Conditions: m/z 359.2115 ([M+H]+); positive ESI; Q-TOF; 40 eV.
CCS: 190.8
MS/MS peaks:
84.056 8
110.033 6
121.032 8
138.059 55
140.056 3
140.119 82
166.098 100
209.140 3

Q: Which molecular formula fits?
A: C16H30N4O3S
Q: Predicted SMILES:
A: CCS(=O)(=O)CCNC(=O)Nc1cc(C(C)(C)C)nn1C(C)(C)C
